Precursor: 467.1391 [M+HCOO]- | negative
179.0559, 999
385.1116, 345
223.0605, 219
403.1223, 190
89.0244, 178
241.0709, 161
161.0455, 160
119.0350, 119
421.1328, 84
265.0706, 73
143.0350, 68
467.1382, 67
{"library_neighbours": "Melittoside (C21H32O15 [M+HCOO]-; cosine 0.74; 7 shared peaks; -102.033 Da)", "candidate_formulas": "C19H20F2N4O5 (+1.7 ppm), C12H28FN4O7PS (+2.0 ppm), C17H26O12 (-3.6 ppm); 103 CHNOPSFCl formulas within 5 ppm", "formula": "C17H26O12", "precursor_ion": "C18H27O14-", "fragments": "403.1223 C17H23O11-, 385.1116 C17H21O10-, 241.0709 C11H13O6-, 223.0605 C11H11O5-, 179.0559 C6H11O6-, 161.0455 C6H9O5-, 119.0350 C4H7O4-, 89.0244 C3H5O3-", "class": "Lipids and lipid-like molecules > Prenol lipids > Terpene glycosides", "smiles": "COC(=O)C1=COC(OC2OC(CO)C(O)C(O)C2O)C2C1(O)CC(O)C2(C)O", "name": "Lamiide", "reported_from": "Phyla dulcis, Phlomis linearis, Phlomis aurea, among others", "instrument": "Orbitrap ID-X", "collision_energy": "15% (normalized)"}
